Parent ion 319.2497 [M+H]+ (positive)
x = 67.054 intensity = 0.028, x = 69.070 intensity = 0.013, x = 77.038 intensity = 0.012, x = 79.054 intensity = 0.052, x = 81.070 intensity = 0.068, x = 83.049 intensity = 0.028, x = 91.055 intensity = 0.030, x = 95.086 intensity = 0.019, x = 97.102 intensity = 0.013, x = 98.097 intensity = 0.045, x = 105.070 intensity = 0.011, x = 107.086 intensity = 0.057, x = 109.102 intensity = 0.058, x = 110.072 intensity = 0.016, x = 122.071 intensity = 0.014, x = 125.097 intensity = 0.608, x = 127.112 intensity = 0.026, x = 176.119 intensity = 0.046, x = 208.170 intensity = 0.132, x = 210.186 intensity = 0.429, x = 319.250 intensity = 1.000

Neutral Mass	318.2420
Formula	C18H30N4O
Smiles	CCC1CC(CN2CCC(N(C)c3cccnn3)CC2)CCO1
Instrument	Bruker timsTOF Pro 2
Collision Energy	20/40/60 eV combined
Ccs	177.4
